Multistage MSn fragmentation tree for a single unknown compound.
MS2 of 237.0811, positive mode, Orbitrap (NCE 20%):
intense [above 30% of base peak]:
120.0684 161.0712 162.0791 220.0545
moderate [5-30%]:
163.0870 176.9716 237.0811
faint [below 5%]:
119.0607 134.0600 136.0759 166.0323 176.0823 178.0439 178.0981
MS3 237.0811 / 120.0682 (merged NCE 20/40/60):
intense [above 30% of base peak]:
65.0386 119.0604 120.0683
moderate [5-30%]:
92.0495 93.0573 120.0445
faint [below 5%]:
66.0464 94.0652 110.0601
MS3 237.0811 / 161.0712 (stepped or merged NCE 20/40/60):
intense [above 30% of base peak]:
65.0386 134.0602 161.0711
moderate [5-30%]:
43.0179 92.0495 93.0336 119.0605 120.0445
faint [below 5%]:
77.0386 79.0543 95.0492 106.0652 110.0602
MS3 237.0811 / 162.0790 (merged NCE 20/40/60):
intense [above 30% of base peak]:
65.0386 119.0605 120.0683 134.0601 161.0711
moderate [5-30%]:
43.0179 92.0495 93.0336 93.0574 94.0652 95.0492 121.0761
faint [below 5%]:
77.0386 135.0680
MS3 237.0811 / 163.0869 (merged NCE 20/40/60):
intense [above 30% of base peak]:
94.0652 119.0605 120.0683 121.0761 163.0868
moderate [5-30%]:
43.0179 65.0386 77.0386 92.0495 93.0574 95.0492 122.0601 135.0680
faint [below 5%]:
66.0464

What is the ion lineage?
C10H13N4OS+, minus C3H5N2OS gives C7H8N2+
C10H13N4OS+, minus CH4N2S gives C9H9N2O+
C10H13N4OS+, minus CH3N2S gives C9H10N2O+
C10H13N4OS+, minus CH2N2S gives C9H11N2O+
adduct: [M+H]+
formula: C10H12N4OS
smiles: CC(=O)Nc1ccc(C=NNC(N)=S)cc1
name: Thiacetazone
